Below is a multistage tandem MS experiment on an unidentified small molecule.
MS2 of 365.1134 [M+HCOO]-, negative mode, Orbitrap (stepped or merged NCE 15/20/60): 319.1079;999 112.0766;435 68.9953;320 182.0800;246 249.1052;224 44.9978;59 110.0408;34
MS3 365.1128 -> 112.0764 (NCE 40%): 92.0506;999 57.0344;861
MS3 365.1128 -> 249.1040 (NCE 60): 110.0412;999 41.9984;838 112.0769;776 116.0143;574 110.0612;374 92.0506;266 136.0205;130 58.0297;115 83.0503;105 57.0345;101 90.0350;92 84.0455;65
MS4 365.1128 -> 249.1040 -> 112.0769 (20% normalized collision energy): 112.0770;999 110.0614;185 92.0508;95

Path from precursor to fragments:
C15H17F4N2O4- -(C9H7F4NO3)-> C6H10NO-
C15H17F4N2O4- -(C2H3F3O2)-> C13H14FN2O2- -(C7H4FNO)-> C6H10NO-
Suggest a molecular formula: C14H16F4N2O2. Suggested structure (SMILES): O=C(Nc1cccc(F)c1)N1CCC(C(O)C(F)(F)F)CC1.
